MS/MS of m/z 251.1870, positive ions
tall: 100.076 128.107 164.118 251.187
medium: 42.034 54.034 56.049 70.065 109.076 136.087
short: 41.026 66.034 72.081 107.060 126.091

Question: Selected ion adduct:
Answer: [M+H]+
Question: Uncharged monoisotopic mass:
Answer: 250.1794
Question: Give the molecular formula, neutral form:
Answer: C13H22N4O
Question: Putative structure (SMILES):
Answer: Cc1cc(NCCCN2CCOCC2)nc(C)n1
Question: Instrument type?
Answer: Orbitrap ID-X, MSn scans merged into one pseudo-MS2
Question: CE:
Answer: merged NCE 20/40/45/60
